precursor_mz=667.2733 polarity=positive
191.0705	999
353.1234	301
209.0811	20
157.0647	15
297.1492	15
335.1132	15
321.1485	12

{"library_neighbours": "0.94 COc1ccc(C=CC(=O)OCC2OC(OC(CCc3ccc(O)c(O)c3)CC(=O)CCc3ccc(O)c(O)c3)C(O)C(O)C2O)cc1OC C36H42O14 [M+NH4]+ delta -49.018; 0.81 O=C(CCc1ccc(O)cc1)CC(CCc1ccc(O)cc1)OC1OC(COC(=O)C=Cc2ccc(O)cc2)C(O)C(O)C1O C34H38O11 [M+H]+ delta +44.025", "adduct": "[M+H]+", "formula": "C36H42O12", "class": "Linear diarylheptanoids", "groups": "ester, ketone, phenol, alcohol, methoxy, glycoside, benzene ring", "smiles": "c1(CCC(CC(=O)CCc2ccc(O)cc2)OC2OC(COC(=O)C=Cc3ccc(OC)c(OC)c3)C(O)C(O)C2O)ccc(O)cc1", "instrument": "Orbitrap ID-X", "collision_energy": "NCE 15%"}
